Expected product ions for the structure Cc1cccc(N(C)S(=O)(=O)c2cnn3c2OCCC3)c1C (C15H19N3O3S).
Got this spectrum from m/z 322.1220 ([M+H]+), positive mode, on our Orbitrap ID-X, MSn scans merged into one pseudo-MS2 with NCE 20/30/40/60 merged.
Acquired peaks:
51.0229=3,
65.0385=4,
77.0385=9 "C6H5+",
79.0541=11,
91.0541=13 "C7H7+",
93.0698=3 "C7H9+",
95.0490=17,
97.0397=7 "C4H5N2O+",
103.0541=14 "C8H7+",
105.0446=3 "C6H5N2+",
105.0698=12 "C8H9+",
118.0777=5 "C9H10+",
120.0807=90 "C8H10N+",
124.0632=12 "C6H8N2O+",
125.0709=3 "C6H9N2O+",
134.0963=38 "C9H12N+",
135.1041=100 "C9H13N+",
187.0171=4 "C6H7N2O3S+",
189.0328=14 "C6H9N2O3S+",
322.1218=27 "C15H20N3O3S+"
